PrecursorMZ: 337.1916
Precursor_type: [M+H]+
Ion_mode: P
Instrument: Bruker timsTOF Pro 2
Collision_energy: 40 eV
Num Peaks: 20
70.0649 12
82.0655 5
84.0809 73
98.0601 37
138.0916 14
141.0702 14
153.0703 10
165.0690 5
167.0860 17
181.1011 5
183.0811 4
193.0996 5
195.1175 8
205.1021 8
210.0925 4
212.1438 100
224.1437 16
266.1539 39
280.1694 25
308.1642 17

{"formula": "C21H24N2O2", "smiles": "O=C1CCC(C(=O)N2CCC(c3cccc4ccccc34)CC2)CN1"}
